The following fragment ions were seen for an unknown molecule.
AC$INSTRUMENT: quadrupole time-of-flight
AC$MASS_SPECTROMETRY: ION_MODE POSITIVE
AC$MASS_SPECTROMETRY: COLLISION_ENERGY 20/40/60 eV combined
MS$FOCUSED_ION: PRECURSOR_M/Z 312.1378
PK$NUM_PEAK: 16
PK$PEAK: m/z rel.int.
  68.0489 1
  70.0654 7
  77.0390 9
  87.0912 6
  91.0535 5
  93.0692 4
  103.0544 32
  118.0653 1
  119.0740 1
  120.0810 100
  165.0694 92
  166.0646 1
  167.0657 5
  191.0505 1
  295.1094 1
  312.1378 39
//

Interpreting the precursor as [M+H]+ gives M = 312.1378 - 1.0073, i.e. 311.1305 Da.
Exam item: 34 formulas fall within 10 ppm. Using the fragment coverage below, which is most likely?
C12H15F2N7O -0.3 ppm, 100%
C14H21N3O3S +0.5 ppm, 100%
C10H17N9OS +9.1 ppm, 100%
Coverage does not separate C14H21N3O3S from C12H15F2N7O; the formula is C14H21N3O3S (+0.5 ppm, RDBE 6).
Annotated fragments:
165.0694 C5H13N2O2S+, loss of C9H9NO
120.0810 C8H10N+, loss of C6H12N2O3S; phenylalanine immonium
103.0544 C8H7+, loss of C6H15N3O3S
93.0692 C7H9+, loss of C7H13N3O3S
91.0535 C7H7+, loss of C7H15N3O3S; benzyl/tropylium
87.0912 C4H11N2+, loss of C10H11NO3S
77.0390 C6H5+, loss of C8H17N3O3S; phenyl
70.0654 C4H8N+, loss of C10H14N2O3S; pyrrolinium (proline/pyrrolidine immonium)
Cleaved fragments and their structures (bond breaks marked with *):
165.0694 *N1CCC(NS(C)(=O)=O)C1
120.0810 *C(N)Cc1ccccc1
103.0544 *C(*)Cc1ccccc1
93.0692 *Cc1ccccc1
Solution: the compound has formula C14H21N3O3S and SMILES N1(C(=O)C(N)Cc2ccccc2)CCC(NS(C)(=O)=O)C1.
